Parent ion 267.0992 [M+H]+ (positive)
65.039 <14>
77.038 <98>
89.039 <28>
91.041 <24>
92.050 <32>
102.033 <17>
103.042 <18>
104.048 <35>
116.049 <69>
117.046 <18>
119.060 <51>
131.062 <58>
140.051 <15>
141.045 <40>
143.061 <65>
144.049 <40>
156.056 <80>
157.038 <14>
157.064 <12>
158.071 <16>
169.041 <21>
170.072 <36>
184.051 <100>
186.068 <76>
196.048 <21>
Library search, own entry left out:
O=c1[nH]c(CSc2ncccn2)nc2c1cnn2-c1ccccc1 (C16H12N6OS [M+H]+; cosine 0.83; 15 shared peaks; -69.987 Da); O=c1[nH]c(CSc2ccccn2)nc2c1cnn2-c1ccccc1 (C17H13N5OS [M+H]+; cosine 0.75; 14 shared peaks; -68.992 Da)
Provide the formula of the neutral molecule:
C13H10N6O
What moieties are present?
nitrile, benzene ring, pyrazole
Q: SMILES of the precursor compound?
N#CCCn1nnc2c(cnn2-c2ccccc2)c1=O
What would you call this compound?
3-{4-oxo-7-phenyl-3H,4H,7H-pyrazolo[3,4-d][1,2,3]triazin-3-yl}propanenitrile
MS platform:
Bruker timsTOF Pro 2
Which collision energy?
40 eV
Collision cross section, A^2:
161.0
